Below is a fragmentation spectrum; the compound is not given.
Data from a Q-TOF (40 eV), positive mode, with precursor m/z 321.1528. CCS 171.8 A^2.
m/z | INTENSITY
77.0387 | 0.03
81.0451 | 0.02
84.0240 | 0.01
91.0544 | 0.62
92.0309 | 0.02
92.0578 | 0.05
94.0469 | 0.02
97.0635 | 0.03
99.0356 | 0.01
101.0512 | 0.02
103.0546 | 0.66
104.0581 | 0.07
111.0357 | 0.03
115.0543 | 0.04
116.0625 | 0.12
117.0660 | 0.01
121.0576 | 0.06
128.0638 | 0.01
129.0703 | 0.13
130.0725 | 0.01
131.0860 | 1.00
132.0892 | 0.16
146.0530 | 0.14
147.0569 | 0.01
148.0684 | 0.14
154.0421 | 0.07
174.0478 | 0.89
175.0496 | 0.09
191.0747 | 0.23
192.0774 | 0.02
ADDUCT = [M+H]+
FORMULA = C16H18F2N4O
SMILES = O=C(Nc1cnn(CC(F)F)c1)NC1(c2ccccc2)CCC1
NAME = 1-[1-(2,2-difluoroethyl)-1H-pyrazol-4-yl]-3-(1-phenylcyclobutyl)urea
